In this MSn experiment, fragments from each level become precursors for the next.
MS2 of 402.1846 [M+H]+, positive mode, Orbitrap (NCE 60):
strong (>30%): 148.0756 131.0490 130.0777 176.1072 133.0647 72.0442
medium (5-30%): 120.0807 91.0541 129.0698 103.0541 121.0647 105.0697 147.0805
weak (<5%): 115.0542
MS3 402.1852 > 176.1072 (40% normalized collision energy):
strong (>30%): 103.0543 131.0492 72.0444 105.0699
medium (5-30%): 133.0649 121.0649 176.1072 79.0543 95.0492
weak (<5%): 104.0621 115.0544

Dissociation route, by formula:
C21H28N3O3S+ -(C10H14N2O2S)-> C11H14NO+
{"formula": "C21H27N3O3S", "smiles": "CN(C)C(=O)c1cccc(CCNC2CCCc3ccc(S(N)(=O)=O)cc32)c1"}
